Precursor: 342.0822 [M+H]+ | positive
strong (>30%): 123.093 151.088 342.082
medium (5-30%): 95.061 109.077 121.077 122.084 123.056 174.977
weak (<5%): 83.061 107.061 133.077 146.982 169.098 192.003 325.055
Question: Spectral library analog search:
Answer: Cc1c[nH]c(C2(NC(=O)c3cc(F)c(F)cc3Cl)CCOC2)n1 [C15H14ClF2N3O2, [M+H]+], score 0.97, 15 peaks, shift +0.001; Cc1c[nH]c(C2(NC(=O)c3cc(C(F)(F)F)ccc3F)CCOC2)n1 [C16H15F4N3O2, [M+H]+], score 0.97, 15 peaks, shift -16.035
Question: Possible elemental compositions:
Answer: C15H14ClF2N3O2 (+1.9 ppm), C13H18F3NO2S2 (+5.3 ppm), C11H10ClF2N9 (+9.8 ppm); 91 CHNOPSFCl formulas within 10 ppm
Question: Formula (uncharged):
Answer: C15H14ClF2N3O2
Question: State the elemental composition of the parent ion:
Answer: C15H15ClF2N3O2+
Question: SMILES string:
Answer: Cc1c[nH]c(C2(NC(=O)c3cc(F)c(Cl)cc3F)CCOC2)n1
Question: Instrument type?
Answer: Bruker timsTOF Pro 2
Question: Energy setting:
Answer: stepped 20/40/60 eV
Question: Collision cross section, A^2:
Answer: 175.9
